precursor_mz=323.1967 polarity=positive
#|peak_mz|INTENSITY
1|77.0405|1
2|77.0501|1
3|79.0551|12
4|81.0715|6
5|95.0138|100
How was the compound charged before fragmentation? [M+H]+
Provide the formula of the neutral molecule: C17H26N2O4
Fragment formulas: 95.0138 C5H3O2+; 81.0715 C6H9+; 79.0551 C6H7+
Give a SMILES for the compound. CCOC1CC(NC(=O)CCCNC(=O)c2ccco2)C1(C)C
Instrument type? Bruker timsTOF Pro 2
Collision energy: 60 eV
Collision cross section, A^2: 183.6
